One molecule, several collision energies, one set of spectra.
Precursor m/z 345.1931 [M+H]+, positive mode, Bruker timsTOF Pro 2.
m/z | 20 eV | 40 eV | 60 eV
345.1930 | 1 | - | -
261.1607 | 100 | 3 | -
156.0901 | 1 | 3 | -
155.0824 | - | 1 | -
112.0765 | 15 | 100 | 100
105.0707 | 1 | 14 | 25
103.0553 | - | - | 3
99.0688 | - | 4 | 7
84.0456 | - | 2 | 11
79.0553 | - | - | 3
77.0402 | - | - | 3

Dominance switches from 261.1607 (C15H21N2O2+) to 112.0765 (C6H10NO+) across the collision energy range.
fragments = 261.1607 C15H21N2O2+; 112.0765 C6H10NO+; 105.0707 C8H9+; 84.0456 C4H6NO+
formula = C18H24N4O3
smiles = Cc1ccc(CNC(=O)CN2CCOC(C)C2c2nc(C)no2)cc1
